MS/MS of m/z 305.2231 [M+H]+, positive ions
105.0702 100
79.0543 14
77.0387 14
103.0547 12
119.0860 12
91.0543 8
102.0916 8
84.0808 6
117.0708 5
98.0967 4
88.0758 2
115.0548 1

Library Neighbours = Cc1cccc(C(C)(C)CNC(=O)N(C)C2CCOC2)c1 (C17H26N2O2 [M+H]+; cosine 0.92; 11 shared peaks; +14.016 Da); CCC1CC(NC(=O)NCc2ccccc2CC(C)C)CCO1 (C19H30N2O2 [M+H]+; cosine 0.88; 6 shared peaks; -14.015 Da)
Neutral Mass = 304.2151
Formula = C18H28N2O2
Diagnostic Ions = 91.0543 = benzyl/tropylium; 77.0387 = phenyl
Smiles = Cc1ccc(CCC(=O)N2CC(C)N(CCO)C(C)C2)cc1
Instrument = Bruker timsTOF Pro 2
Collision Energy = 60 eV
Ccs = 168.6
